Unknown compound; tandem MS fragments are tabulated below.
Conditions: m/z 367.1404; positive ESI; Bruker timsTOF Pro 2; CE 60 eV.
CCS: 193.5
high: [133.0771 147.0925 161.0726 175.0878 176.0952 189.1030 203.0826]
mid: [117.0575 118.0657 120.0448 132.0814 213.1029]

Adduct [M+H]+ -> M = 367.1404 - 1.0073 = 366.1331 Da
Candidates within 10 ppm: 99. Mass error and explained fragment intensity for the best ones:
C19H18N4O4 +0.9 ppm, 100%
C12H18N10O2S -1.0 ppm, 100%
C16H19FN4O5 -2.3 ppm, 100%
C14H19ClN8O2 +3.2 ppm, 100%
Coverage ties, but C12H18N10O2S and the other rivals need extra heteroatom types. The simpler C19H18N4O4 is right (+0.9 ppm; RDBE 13).
With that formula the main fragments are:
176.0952 C10H12N2O+, loss of C9H7N2O3
175.0878 C10H11N2O+, loss of C9H8N2O3
161.0726 C9H9N2O+, loss of C10H10N2O3
147.0925 C9H11N2+, loss of C10H8N2O4
133.0771 C8H9N2+, loss of C11H10N2O4
The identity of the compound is o1cccc1-c1noc(CCC(=O)Nc2ccc3c(c2)CCC(=O)N3C)n1, formula C19H18N4O4.
